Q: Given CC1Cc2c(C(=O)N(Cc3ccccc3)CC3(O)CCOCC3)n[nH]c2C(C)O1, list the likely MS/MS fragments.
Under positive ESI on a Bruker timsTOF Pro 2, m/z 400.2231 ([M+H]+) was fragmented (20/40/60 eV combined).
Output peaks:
# dominant [> 30 %]
91.054 179.082 382.213
# intermediate [5–30 %]
135.056 187.112 196.108 204.139 400.223
